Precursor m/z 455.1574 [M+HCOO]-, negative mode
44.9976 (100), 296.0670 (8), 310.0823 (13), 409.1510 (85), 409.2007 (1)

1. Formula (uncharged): C21H22N4O5
2. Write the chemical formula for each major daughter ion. 409.1510 C21H21N4O5-; 310.0823 C16H12N3O4-; 296.0670 C15H10N3O4-; 44.9976 CHO2-
3. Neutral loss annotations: CH2O2 (formic acid from the adduct) to 409.1510
4. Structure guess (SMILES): CC(C)(C)NC(=O)Cn1c(=O)n(Cc2ccc3c(c2)OCO3)c(=O)c2ncccc21
5. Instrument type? Orbitrap ID-X
6. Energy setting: NCE 20%
